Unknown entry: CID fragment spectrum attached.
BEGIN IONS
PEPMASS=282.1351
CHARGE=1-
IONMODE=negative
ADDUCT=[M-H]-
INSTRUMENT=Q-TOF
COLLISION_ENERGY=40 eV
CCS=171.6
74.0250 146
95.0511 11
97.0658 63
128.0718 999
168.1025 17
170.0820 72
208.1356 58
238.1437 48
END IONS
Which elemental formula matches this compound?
C14H21NO5
Which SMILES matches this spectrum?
O=C(COCC1CC1)N1CC2COCCC2(C(=O)O)C1
What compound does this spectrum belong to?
(3aS,7aS)-2-[2-(cyclopropylmethoxy)acetyl]-octahydropyrano[3,4-c]pyrrole-7a-carboxylic acid
